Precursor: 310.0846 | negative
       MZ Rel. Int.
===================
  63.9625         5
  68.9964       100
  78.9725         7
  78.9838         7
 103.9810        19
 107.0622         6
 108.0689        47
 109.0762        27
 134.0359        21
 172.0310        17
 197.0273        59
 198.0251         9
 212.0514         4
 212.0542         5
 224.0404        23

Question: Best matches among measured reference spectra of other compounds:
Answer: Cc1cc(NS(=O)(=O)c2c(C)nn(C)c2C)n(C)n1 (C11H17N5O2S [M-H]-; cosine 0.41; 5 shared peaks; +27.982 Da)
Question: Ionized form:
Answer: [M-H]-
Question: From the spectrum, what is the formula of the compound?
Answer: C11H16F3N3O2S
Question: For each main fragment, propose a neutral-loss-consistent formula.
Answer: 109.0762 C6H9N2-, 108.0689 C6H8N2-, 68.9964 CF3-
Question: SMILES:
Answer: Cc1nn(C)c(C)c1S(=O)(=O)NC1(C(F)(F)F)CCC1
Question: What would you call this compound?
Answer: 1,3,5-trimethyl-N-[1-(trifluoromethyl)cyclobutyl]-1H-pyrazole-4-sulfonamide
Question: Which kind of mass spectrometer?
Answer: Bruker timsTOF Pro 2
Question: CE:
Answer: 60 eV
Question: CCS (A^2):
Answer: 160.8
